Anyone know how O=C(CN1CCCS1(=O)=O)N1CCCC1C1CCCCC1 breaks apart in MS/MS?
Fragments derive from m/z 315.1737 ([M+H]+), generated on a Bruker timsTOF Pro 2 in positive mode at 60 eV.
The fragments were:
Mass	70.066	79.055	81.071	93.072	95.086	134.028
I	8	5	7	3	9	100
annotation	C4H8N+	C6H7+	C6H9+	C7H9+	C7H11+	C4H8NO2S+
Ion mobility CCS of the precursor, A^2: 173.4
